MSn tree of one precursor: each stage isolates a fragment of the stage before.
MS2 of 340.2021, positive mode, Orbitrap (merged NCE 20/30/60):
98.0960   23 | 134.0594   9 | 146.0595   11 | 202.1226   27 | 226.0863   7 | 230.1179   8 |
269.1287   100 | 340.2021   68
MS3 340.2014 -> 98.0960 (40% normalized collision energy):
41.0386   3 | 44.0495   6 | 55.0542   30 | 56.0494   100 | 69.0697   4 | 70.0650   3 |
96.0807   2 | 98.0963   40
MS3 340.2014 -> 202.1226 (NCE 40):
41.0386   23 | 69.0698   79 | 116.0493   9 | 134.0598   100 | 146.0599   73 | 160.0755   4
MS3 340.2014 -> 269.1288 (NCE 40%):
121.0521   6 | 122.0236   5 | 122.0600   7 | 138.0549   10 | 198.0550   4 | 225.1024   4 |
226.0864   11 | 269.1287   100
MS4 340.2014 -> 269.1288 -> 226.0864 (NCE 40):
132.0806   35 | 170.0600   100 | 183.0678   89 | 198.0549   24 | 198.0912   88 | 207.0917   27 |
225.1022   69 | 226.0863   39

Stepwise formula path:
C20H26N3O2+ -(C14H14N2O2)-> C6H12N+
C20H26N3O2+ -(C4H9N)-> C16H17N2O2+ -(C2H5N)-> C14H12NO2+
- Precursor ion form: [M+H]+
- Formula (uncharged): C20H25N3O2
- Canonical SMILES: CCc1ccc(NC(=O)c2ccc(=O)n(CCN3CCCC3)c2)cc1
- Substance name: N-(4-ETHYLPHENYL)-6-OXO-1-[2-(PYRROLIDIN-1-YL)ETHYL]-1,6-DIHYDROPYRIDINE-3-CARBOXAMIDE
